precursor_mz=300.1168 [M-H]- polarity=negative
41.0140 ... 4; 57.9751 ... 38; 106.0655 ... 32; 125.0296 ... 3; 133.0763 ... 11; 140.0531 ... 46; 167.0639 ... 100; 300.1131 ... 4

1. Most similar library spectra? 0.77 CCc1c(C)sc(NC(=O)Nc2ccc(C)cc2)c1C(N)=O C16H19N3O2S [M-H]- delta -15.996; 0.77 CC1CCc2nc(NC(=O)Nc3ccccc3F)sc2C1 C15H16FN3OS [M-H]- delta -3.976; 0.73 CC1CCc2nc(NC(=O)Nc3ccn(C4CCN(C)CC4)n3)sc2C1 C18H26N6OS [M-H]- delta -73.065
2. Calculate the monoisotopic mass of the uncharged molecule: 301.1249
3. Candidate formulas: C8H23N5O3S2 (-0.5 ppm), C13H17F2N3O3 (+0.9 ppm), C16H19N3OS (-2.7 ppm); 17 CHNOPSFCl formulas within 5 ppm
4. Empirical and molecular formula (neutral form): C16H19N3OS
5. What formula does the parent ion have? C16H18N3OS-
6. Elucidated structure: Cc1ccc(NC(=O)Nc2nc3c(s2)CC(C)CC3)cc1
7. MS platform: Orbitrap ID-X
8. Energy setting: 60% (normalized)
